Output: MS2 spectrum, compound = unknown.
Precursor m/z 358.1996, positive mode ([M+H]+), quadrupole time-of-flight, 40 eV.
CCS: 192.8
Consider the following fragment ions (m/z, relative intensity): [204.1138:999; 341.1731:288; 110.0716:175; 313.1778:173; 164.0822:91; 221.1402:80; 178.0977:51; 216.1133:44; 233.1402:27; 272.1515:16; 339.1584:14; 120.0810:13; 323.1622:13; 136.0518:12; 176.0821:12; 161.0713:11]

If [M+H]+ is correct, the neutral compound is 358.1996 - 1.0073 = 357.1923 Da.
10 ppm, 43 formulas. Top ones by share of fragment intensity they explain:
C15H28N5O3P -1.8 ppm, 98%
C17H23N7O2 +2.8 ppm, 99%
C21H27NO4 -4.7 ppm, 97%
C18H32NO2PS +8.9 ppm, 98%
In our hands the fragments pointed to C17H23N7O2: +2.8 ppm, RDBE 10.
Key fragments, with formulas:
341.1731 C17H21N6O2+, loss of ammonia (H3N)
313.1778 C16H21N6O+, loss of formamide (or NH3 + CO) (CH3NO)
221.1402 C11H17N4O+, loss of C6H7N3O
204.1138 C11H14N3O+, loss of C6H10N4O
178.0977 C9H12N3O+, loss of C8H12N4O
164.0822 C8H10N3O+, loss of C9H14N4O
110.0716 C5H8N3+, loss of C12H16N4O2
Fragment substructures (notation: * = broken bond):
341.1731 *C(=O)c1cc(C2CCCN(C3CCN(c4cnn(C)c4)C3=O)C2)n[nH]1
313.1778 *c1cc(C2CCCN(C3CCN(c4cnn(C)c4)C3=O)C2)n[nH]1
164.0822 *C1CCN(c2cnn(C)c2)C1=O
110.0716 *CN(*)c1cnn(C)c1
Solution: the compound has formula C17H23N7O2 and SMILES c1c(C2CCCN(C3CCN(c4cnn(C)c4)C3=O)C2)n[nH]c1C(N)=O.
